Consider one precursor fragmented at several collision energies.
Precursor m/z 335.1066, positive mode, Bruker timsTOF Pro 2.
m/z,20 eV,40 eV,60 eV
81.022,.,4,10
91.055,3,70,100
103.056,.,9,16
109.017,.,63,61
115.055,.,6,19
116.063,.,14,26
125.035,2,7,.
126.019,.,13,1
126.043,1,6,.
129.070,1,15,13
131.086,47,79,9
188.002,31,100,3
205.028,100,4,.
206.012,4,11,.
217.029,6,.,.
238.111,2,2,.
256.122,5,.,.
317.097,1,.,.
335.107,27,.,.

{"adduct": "[M+H]+", "fragments": "188.002 C6H6NO4S+; 131.086 C10H11+; 129.070 C10H9+; 116.063 C9H8+; 115.055 C9H7+; 109.017 C5H3NO2+; 103.056 C8H7+; 91.055 C7H7+", "formula": "C16H18N2O4S", "name": "2-(methanesulfonylmethyl)-N-[(1-phenylcyclopropyl)methyl]-1,3-oxazole-4-carboxamide", "smiles": "CS(=O)(=O)Cc1nc(C(=O)NCC2(c3ccccc3)CC2)co1"}
